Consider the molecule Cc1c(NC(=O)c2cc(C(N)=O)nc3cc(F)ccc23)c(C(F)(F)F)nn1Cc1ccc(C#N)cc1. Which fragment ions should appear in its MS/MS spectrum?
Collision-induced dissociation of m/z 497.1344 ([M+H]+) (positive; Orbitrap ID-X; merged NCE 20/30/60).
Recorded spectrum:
'89.0383' '102'
'98.0398' '231'
'116.0493' '999'
'124.0192' '133'
'247.0670' '242'
'259.0672' '454'
'260.0749' '292'
'261.0829' '70'
'279.0737' '571'
'419.0755' '58'
'432.1075' '68'
'450.1192' '78'
'452.1144' '189'
'477.1298' '81'
'497.1356' '136'
